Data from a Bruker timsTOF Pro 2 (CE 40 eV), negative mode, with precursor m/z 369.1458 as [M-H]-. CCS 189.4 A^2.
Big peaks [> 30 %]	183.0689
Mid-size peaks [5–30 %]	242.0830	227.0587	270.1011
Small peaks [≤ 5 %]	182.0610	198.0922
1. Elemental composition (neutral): C20H22N2O5
2. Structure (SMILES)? COc1ccc(Nc2ccccc2C(=O)N2CCOC(CC(=O)O)C2)cc1
